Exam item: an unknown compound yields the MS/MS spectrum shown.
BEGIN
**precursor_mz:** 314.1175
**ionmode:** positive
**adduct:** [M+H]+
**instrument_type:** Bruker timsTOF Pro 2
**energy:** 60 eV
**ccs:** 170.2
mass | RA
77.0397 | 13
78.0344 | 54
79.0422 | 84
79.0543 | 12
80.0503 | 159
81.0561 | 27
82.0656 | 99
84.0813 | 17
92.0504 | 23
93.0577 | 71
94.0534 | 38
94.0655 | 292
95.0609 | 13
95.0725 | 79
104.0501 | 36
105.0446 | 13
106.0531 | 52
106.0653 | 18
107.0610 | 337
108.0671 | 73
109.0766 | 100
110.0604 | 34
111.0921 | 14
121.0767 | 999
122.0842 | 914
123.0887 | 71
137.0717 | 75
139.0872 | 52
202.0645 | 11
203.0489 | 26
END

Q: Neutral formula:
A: C13H19N3O4S
Q: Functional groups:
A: carboxylic acid; aniline nitrogen; sulfonamide; pyridine; piperidine
Q: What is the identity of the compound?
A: 1-{[6-(dimethylamino)pyridin-3-yl]sulfonyl}piperidine-2-carboxylic acid
Q: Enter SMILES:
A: CN(C)c1ccc(S(=O)(=O)N2CCCCC2C(=O)O)cn1
